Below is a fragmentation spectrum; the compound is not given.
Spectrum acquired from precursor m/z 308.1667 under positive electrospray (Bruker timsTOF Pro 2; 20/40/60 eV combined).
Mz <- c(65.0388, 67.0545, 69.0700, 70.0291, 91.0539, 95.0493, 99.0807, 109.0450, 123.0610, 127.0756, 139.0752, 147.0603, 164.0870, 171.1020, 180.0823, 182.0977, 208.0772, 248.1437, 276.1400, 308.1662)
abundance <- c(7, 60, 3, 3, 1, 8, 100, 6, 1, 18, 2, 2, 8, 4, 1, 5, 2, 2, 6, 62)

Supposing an [M+H]+ ion, M works out to 308.1667 - 1.0073 = 307.1594 Da.
Within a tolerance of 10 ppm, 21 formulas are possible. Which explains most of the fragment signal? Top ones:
C17H22FNO3 +3.4 ppm, 98%
C11H23FN5O2P +6.8 ppm, 90%
C10H19F2N7O2 +8.4 ppm, 92%
C12H25N3O4S +9.3 ppm, 92%
Chosen: C17H22FNO3. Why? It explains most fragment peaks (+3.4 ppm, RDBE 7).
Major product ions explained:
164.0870 C10H11FN+, loss of C7H12O3
127.0756 C7H11O2+, loss of C10H12FNO
99.0807 C6H11O+, loss of C11H12FNO2
95.0493 C6H7O+, loss of C11H16FNO2
67.0545 C5H7+, loss of C12H16FNO3
Give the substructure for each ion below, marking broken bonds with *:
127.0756 *C(=O)C1(COC)CCC1
99.0807 *C1(COC)CCC1
95.0493 *CC1(C(*)=O)CCC1
67.0545 *CC1(*)CCC1
The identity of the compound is COCC1(C(=O)N2CCOC(c3ccccc3F)C2)CCC1, formula C17H22FNO3.
